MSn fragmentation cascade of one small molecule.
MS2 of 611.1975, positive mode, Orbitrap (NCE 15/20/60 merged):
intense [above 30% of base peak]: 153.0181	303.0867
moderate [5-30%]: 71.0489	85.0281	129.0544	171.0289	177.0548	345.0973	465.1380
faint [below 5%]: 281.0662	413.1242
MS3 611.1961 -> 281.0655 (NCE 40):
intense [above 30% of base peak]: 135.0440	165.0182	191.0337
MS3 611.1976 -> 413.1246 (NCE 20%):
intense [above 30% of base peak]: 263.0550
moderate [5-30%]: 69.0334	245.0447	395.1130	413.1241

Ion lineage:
C28H35O15+ -(C15H22O8)-> C13H13O7+
C28H35O15+ -(C6H14O7)-> C22H21O8+
- What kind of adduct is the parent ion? [M+H]+
- Based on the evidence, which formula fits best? C28H34O15
- Biosynthetic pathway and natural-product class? Shikimates and Phenylpropanoids > Flavonoids
- Structural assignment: COc1ccc(C2CC(=O)c3c(O)cc(OC4OC(CO)C(O)C(O)C4OC4OC(C)C(O)C(O)C4O)cc3O2)cc1O
- Title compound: Neohesperidin
- Genus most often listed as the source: Citrus
